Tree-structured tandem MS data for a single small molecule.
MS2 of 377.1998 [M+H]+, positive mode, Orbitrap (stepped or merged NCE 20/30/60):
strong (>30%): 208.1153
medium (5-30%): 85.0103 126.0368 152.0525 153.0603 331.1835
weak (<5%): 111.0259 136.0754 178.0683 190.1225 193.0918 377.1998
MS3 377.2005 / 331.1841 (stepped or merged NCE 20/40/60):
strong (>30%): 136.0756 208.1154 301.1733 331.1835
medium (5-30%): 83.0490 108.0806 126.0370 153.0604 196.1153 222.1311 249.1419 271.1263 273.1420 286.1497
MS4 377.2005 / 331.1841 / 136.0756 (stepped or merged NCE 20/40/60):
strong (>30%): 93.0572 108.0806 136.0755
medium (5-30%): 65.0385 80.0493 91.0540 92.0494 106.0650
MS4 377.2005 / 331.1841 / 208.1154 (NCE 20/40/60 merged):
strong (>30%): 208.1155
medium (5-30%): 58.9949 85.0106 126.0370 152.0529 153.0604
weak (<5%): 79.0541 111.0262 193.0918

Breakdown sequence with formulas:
C19H29N4O2S+, minus H2N2O gives C19H27N2OS+, minus C7H9NO gives C12H18NS+
Formula	C19H28N4O2S
Smiles	CC1(C)Cc2nc(Cn3cc(C4(O)CCOCC4)nn3)sc2C(C)(C)C1
